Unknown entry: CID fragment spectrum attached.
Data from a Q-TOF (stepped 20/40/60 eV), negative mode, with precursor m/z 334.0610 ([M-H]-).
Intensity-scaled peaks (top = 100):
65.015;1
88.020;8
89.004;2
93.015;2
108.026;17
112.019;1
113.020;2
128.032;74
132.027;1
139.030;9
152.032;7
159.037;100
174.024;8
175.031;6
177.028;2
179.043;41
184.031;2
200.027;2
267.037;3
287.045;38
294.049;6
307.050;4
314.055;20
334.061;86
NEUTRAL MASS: 335.0682
PRECURSOR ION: C16H8F4N3O-
FRAGMENTS: 314.055 C16H7F3N3O-, 179.043 C9H5F2N2-, 159.037 C9H4FN2-, 128.032 C6H4F2N-, 108.026 C6H3FN-
NEUTRAL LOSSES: FH (hydrogen fluoride) to 314.055
FORMULA: C16H9F4N3O
RDBE: 12
GROUPS: amide, benzene ring, pyrazole, aryl fluoride
SMILES: O=C(Nc1cc(F)ccc1F)c1cnn(-c2ccc(F)cc2F)c1
